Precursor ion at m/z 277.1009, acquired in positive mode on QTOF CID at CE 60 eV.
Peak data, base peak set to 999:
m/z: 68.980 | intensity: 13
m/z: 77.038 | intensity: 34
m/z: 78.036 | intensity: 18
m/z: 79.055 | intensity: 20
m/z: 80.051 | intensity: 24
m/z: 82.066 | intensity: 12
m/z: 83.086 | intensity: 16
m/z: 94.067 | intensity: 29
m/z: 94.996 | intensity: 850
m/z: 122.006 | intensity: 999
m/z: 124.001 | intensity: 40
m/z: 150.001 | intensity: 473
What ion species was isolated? [M+H]+. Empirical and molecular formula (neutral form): C14H16N2O2S. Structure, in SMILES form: O=C(NC1CC12CCOCC2)c1cc2sccc2[nH]1.
